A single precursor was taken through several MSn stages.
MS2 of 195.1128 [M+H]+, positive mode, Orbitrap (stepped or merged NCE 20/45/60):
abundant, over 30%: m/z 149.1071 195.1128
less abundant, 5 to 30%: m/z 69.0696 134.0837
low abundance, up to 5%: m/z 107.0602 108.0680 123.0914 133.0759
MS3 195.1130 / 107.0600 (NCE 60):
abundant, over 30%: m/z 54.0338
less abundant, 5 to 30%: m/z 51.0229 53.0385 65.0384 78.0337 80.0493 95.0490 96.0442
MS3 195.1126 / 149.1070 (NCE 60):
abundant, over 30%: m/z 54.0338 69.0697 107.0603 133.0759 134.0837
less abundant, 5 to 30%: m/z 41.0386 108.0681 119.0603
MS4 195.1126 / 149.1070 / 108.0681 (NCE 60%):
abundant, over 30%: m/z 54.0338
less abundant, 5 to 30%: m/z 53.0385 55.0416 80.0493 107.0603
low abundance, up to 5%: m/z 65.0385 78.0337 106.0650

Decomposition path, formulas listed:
C10H15N2O2+, minus C4H8O2 gives C6H7N2+
C10H15N2O2+, minus CH2O2 gives C9H13N2+, minus C3H5 gives C6H8N2+
formula	C10H14N2O2
smiles	CC1CCCn2c(CC(=O)O)cnc21
